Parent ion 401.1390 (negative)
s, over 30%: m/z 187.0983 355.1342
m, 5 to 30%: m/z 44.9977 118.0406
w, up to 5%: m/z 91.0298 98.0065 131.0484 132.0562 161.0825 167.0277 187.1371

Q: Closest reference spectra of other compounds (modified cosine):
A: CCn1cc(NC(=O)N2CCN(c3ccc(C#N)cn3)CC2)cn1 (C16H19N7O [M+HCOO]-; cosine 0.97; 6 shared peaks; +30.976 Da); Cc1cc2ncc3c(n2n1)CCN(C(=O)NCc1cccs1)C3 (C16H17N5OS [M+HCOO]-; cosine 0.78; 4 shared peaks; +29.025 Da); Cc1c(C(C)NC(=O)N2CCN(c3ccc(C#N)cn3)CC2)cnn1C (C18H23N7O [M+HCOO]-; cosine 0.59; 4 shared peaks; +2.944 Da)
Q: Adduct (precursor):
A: [M+HCOO]-
Q: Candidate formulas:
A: C11H22ClF5N4O (+1.6 ppm), C11H25ClN6O3S (+3.0 ppm), C17H20N6OS (-3.2 ppm), C10H25N6O4PS (+3.5 ppm); 42 CHNOPSFCl formulas within 5 ppm
Q: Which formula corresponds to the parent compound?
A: C17H20N6OS
Q: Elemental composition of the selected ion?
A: C18H21N6O3S-
Q: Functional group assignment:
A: nitrile; urea; pyridine; piperazine; thiazole
Q: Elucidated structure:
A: C(C)(NC(=O)N1CCN(c2ccc(C#N)cn2)CC1)c1nc(C)cs1
Q: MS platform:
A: Orbitrap ID-X
Q: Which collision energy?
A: NCE 15/20/60 merged
